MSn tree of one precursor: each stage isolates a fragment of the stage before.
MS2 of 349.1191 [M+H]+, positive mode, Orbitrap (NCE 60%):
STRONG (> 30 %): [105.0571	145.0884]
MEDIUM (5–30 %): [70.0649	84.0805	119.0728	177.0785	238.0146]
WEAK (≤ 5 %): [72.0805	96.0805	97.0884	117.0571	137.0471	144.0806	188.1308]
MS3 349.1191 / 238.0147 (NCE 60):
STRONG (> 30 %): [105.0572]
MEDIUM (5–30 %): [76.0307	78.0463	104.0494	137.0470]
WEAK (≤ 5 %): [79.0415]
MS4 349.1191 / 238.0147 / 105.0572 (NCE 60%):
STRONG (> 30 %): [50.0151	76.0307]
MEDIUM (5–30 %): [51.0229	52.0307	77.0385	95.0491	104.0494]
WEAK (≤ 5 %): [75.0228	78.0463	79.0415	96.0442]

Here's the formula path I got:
C15H20F3N2O2S+, minus C7H13N gives C8H7F3NO2S+, minus CF3O2S gives C7H7N+
{"formula": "C15H19F3N2O2S", "smiles": "O=S(=O)(c1ccc(N2CCC(N3CCCC3)C2)cc1)C(F)(F)F"}
